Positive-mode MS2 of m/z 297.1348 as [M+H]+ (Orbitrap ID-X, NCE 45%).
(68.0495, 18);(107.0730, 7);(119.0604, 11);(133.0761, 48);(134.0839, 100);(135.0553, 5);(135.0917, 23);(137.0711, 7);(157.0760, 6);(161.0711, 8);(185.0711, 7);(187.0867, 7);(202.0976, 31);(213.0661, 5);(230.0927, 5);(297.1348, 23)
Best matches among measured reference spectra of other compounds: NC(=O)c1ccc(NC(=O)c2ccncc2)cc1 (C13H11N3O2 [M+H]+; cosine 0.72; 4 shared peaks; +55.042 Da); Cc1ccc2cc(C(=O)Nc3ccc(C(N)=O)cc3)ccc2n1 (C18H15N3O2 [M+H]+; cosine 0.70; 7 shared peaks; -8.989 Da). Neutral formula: C16H16N4O2. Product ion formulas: 202.0976 C11H12N3O+; 161.0711 C9H9N2O+; 135.0917 C8H11N2+; 134.0839 C8H10N2+; 133.0761 C8H9N2+; 119.0604 C7H7N2+; 107.0730 C7H9N+; 68.0495 C4H6N+. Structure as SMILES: c1c(C(=O)N2CCCc3ncccc32)nc(C2CC2)[nH]c1=O.
